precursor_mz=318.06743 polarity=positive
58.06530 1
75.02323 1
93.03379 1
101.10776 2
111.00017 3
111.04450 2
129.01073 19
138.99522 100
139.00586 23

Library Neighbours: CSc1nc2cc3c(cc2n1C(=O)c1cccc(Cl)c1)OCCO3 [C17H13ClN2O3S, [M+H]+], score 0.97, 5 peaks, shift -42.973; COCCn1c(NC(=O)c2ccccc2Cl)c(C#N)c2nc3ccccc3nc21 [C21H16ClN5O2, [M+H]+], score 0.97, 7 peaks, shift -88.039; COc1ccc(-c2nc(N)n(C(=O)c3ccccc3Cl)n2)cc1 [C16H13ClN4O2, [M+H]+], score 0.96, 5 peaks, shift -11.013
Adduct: [M+H]+
Formula: C12H16ClN3O3S
Smiles: NS(=O)(=O)N1CCCN(C(=O)c2ccc(Cl)cc2)CC1
Instrument: Orbitrap ID-X
Collision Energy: 60% (normalized)
